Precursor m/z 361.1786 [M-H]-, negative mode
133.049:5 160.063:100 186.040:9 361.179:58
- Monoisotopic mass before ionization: 362.1855
- Provide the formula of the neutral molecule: C20H22N6O
- Identify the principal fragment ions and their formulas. 186.040 C8H4N5O-; 160.063 C7H6N5-; 133.049 C6H5N4-
- Identify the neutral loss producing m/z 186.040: C12H17N
- Output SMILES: O=C(NCC1CCc2ccccc2CC1)Nc1cnn(-c2ncccn2)c1
- Instrument: Bruker timsTOF Pro 2
- Collision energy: 20 eV
- CCS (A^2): 202.2
